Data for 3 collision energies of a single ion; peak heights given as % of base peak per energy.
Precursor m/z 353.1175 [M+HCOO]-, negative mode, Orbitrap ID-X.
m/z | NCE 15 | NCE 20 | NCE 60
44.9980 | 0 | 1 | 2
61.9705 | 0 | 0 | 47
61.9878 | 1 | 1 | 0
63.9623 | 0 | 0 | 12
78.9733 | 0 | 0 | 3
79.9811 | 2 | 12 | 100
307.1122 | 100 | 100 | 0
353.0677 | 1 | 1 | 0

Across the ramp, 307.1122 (C15H19N2O3S-) is the base peak at the low end and 79.9811 (H2NO2S-) at the high end.
Assign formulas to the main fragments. 307.1122 C15H19N2O3S-; 79.9811 H2NO2S-; 63.9623 O2S-; 61.9705 NOS-
From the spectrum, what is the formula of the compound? C15H20N2O3S
Structure, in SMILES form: Cc1cccc(C2(C(=O)N3CCC(S(N)(=O)=O)C3)CC2)c1
State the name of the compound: 1-[1-(3-methylphenyl)cyclopropanecarbonyl]pyrrolidine-3-sulfonamide
